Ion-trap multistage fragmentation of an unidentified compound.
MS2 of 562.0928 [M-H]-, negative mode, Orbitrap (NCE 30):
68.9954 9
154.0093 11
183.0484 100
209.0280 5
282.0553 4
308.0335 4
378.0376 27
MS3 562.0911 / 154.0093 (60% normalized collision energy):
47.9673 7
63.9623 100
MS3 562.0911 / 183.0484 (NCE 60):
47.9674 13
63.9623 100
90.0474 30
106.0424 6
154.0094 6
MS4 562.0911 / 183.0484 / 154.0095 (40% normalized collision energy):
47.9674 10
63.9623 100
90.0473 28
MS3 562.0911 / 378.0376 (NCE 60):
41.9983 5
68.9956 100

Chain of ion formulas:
C25H19F7NO4S-, minus C16H8F7NO2 gives C9H11O2S-, minus C2H5 gives C7H6O2S-
- Formula: C25H20F7NO4S
- Which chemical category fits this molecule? Biphenyls and derivatives
- SMILES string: CCS(=O)(=O)c1ccc(CC(=O)Nc2ccc(-c3ccc(C(O)(C(F)(F)F)C(F)(F)F)cc3F)cc2)cc1
